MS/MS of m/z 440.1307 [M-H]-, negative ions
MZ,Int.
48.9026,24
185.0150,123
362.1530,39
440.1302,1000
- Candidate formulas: C16H23ClF3N5O4 (-2.5 ppm), C22H30Cl2NO2P (-2.6 ppm), C19H27N3O5S2 (-2.8 ppm), C15H29ClN5O4PS (+3.0 ppm), C17H28ClNO10 (-5.0 ppm); 113 CHNOPSFCl formulas within 5 ppm
- From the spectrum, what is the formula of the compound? C19H27N3O5S2
- what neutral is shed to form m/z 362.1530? CH2O2S
- Class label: Benzene and substituted derivatives / Sulfanilides
- What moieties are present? tertiary amine, aniline nitrogen, sulfonamide, benzene ring
- Structural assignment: CN(CCOc1ccc(NS(C)(=O)=O)cc1)CCc1ccc(NS(C)(=O)=O)cc1
- Give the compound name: Dofetilide
- Instrument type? Orbitrap ID-X
- Collision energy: 20% (normalized)
